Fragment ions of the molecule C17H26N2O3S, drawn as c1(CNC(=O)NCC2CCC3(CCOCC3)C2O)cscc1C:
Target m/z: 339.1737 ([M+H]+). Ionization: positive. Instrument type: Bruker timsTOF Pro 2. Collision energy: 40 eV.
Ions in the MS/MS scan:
LARGE (> 30 %): [111.027 [C6H7S+]]
MEDIUM (5–30 %): [91.055 [C7H7+] 93.071 [C7H9+] 105.071 [C8H9+] 107.087 [C8H11+] 121.102 [C9H13+] 133.102 [C10H13+] 151.113 [C10H15O+] 168.139 [C10H18NO+] 186.150 [C10H20NO2+]]
SMALL (≤ 5 %): [77.040 [C6H5+] 79.055 [C6H7+] 81.071 [C6H9+] 95.086 [C7H11+] 109.102 [C8H13+]]
CCS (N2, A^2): 180.4
